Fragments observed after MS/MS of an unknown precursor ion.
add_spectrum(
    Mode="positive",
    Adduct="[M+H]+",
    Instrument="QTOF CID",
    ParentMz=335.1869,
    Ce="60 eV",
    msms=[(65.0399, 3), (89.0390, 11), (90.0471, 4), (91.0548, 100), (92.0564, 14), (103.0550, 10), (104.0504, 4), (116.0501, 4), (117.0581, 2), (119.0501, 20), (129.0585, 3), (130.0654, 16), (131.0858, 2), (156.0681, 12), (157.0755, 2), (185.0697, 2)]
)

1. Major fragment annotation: 156.0681 C10H8N2+; 130.0654 C9H8N+; 119.0501 C8H7O+; 91.0548 C7H7+; 89.0390 C7H5+
2. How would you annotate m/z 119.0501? C8H7O+
3. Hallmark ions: 91.0548 = benzyl/tropylium
4. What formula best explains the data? C20H22N4O
5. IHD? 12
6. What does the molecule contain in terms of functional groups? amide; benzene ring; pyridine; imidazole
7. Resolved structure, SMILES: CC(C)N(Cc1ccccn1)C(=O)c1cccc(Cn2ccnc2)c1
